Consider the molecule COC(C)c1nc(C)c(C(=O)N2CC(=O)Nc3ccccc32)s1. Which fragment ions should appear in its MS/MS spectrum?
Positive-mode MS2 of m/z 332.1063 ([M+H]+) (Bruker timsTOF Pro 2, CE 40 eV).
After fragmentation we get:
mzs = [125.0299, 152.0170, 153.0246, 187.0507, 215.0820, 217.0436, 219.0228, 225.0662]
intensities = [91.8, 71.2, 100.0, 49.2, 75.9, 63.1, 52.9, 51.9]
assignment = ["C6H7NS+", "C7H6NOS+", "C7H7NOS+", "", "", "C11H9N2OS+", "C10H7N2O2S+", ""]
